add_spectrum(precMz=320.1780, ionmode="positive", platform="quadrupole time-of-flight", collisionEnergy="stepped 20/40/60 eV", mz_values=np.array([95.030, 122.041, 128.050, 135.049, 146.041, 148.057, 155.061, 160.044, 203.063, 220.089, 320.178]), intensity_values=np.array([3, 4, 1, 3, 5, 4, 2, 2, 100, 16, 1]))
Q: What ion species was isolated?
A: [M+H]+
Q: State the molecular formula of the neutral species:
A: C17H22FN3O2
Q: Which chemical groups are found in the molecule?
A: amide; alcohol; benzene ring; pyrazole; aryl fluoride
Q: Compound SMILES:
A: C(=O)(NC(C)(CO)CCC)c1nn(-c2ccc(F)cc2)cc1C
